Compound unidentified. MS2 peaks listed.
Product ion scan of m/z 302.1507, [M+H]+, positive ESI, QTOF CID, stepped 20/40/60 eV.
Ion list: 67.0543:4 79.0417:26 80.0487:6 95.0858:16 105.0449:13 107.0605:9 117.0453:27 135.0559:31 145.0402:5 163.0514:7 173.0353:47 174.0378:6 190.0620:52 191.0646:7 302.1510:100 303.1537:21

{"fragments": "190.0620 C9H8N3O2+; 173.0353 C9H5N2O2+; 135.0559 C7H7N2O+", "formula": "C16H19N3O3", "rdbe": "9", "smiles": "C(=O)(NC1CCC(CO)CC1)c1coc(-c2cccnc2)n1"}
